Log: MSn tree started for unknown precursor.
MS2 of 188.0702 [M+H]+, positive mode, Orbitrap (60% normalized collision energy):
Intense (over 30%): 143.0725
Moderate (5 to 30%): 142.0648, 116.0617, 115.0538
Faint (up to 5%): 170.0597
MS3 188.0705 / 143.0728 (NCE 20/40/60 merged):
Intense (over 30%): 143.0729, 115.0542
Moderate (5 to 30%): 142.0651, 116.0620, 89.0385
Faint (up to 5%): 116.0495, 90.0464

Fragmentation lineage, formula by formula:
C11H10NO2+, minus CHO2 gives C10H9N+
formula	C11H9NO2
smiles	O=C(O)Cc1cncc2ccccc12
name	2-(isoquinolin-4-yl)acetic acid
